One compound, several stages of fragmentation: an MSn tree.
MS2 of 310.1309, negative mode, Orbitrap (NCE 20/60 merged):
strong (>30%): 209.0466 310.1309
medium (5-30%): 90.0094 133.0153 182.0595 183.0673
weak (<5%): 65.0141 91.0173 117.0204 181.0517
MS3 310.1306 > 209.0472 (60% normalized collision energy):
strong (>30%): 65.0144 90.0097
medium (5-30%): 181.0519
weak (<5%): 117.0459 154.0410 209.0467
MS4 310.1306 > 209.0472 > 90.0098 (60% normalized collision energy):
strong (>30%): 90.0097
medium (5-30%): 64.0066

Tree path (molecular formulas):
C16H16N5O2- -(C5H11NO)-> C11H5N4O- -(C7H5NO)-> C4N3-
{"adduct": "[M-H]-", "formula": "C16H17N5O2", "smiles": "N#Cc1cnn(-c2ccccc2)c1NC(=O)CN1CCOCC1"}
